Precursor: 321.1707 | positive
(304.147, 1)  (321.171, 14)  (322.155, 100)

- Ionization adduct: [M+H]+
- What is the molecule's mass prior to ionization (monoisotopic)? 320.1637
- What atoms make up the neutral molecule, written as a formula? C19H20N4O
- Chemical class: Piperidines / Phenylpiperidines
- Exam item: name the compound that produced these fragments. Niraparib
- Structure, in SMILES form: NC(=O)c1cccc2cn(-c3ccc(C4CCCNC4)cc3)nc12
- MS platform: Orbitrap ID-X
- Energy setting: 20% (normalized)
